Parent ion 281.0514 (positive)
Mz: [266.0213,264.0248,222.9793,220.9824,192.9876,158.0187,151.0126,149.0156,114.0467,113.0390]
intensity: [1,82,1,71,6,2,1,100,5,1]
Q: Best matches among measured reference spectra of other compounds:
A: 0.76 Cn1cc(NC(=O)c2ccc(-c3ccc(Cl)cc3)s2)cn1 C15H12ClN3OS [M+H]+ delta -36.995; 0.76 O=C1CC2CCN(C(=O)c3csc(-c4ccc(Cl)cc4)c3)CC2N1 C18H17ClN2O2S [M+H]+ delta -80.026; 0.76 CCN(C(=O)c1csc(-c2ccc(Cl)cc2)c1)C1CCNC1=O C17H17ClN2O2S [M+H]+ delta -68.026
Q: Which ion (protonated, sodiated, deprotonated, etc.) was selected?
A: [M+H]+
Q: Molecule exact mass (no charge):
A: 280.0437
Q: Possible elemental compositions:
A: C13H13ClN2OS (+1.5 ppm), C7H14F2O7S (+4.6 ppm), C9H17N2O2PS2 (-9.9 ppm); 53 CHNOPSFCl formulas within 10 ppm
Q: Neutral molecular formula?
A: C13H13ClN2OS
Q: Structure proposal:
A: NCCNC(=O)c1ccc(-c2ccc(Cl)cc2)s1
Q: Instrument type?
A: Bruker timsTOF Pro 2
Q: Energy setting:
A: 20/40/60 eV combined
